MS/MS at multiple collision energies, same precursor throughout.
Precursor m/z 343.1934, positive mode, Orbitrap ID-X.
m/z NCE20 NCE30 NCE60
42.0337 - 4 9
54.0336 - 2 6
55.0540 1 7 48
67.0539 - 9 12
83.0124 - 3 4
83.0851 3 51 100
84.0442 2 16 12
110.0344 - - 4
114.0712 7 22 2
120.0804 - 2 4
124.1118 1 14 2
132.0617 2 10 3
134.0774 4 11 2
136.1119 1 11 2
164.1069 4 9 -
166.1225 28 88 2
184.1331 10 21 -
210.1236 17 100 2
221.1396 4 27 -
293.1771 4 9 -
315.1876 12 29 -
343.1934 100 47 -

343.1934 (C16H25F2N4O2+) dominates at low energy and 83.0851 (C6H11+) at high energy.
{"adduct": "[M+H]+", "fragments": "221.1396 C11H17N4O+; 134.0774 C6H10F2N+; 114.0712 C6H9FN+; 84.0442 C4H6NO+; 83.0851 C6H11+; 67.0539 C5H7+; 55.0540 C4H7+", "formula": "C16H24F2N4O2", "smiles": "C(C1CCCC1)n1nnc(C(=O)N2CCC(F)(F)C(CO)C2)c1C"}
